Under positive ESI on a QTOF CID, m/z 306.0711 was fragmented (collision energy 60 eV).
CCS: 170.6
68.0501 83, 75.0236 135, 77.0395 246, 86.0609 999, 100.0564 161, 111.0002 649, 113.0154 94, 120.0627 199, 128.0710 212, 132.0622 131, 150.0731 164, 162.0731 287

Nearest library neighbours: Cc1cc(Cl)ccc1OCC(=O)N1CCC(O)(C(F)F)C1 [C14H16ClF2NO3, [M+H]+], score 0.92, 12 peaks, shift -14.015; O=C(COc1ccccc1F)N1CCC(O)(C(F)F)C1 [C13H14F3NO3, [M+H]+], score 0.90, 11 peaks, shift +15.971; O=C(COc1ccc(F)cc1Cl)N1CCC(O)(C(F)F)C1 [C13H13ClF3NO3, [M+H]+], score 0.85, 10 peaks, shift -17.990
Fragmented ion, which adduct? [M+H]+
Which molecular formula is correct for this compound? C13H14ClF2NO3
List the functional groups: amide; alcohol; benzene ring; pyrrolidine; aryl chloride
Can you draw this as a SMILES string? O=C(COc1ccc(Cl)cc1)N1CCC(O)(C(F)F)C1
